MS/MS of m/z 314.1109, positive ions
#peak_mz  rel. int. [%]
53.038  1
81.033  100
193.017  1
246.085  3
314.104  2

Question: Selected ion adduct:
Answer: [M+H]+
Question: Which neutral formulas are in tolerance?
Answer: C14H14F3N3O2 (-0.6 ppm), C11H18ClF6N (+1.4 ppm), C7H14F3N9S (-2.8 ppm), C11H15N5O6 (+4.4 ppm); 25 CHNOPSFCl formulas within 5 ppm
Question: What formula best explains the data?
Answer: C14H14F3N3O2
Question: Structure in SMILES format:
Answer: O=C(Cn1nc(C(F)(F)F)cc1C1CC1)NCc1ccco1
Question: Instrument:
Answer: Orbitrap ID-X
Question: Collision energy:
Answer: NCE 15%
